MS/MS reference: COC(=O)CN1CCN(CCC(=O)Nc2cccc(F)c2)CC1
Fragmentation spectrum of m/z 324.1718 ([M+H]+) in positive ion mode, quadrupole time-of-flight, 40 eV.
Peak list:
mz,intensity,formula
83.061,4,C4H7N2+
97.077,5,C5H9N2+
98.084,100,C5H10N2+
111.092,15,C6H11N2+
112.100,7,C6H12N2+
128.071,5,C6H10NO2+
156.090,7,C7H12N2O2+
171.113,21,C8H15N2O2+
